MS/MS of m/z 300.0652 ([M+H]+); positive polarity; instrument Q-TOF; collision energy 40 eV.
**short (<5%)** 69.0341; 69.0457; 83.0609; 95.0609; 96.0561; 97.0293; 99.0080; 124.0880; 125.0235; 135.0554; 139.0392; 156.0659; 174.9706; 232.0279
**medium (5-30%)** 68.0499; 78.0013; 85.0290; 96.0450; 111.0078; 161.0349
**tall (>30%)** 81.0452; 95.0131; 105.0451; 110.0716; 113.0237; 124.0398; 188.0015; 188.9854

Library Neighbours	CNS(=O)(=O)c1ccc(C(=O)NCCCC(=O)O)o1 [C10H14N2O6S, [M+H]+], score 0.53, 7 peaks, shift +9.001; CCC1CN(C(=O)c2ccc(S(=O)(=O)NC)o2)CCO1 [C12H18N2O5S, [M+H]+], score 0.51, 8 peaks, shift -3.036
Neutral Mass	299.0576
Formula	C11H13N3O5S
Smiles	COC(=O)c1ccc(S(=O)(=O)N(C)Cc2cn[nH]c2)o1
